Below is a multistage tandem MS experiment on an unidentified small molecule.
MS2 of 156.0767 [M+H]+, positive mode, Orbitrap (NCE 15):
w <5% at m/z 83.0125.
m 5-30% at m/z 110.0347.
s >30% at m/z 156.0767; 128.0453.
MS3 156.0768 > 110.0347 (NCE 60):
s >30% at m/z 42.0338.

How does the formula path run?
C6H10N3O2+ -(C2H6O)-> C4H4N3O+
{"formula": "C6H9N3O2", "smiles": "CCn1nnc(C)c1C(=O)O", "name": "1-ethyl-4-methyl-1H-1,2,3-triazole-5-carboxylic acid"}
